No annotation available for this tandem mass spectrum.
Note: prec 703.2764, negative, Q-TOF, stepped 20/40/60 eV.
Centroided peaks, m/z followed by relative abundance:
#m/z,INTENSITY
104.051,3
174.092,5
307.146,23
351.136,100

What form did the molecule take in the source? [2M-H]-. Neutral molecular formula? C20H20N2O4. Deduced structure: O=C(O)c1cccc(CNC(=O)c2cccc(CN3CCCC3=O)c2)c1. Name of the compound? 3-[({3-[(2-oxopyrrolidin-1-yl)methyl]phenyl}formamido)methyl]benzoic acid.
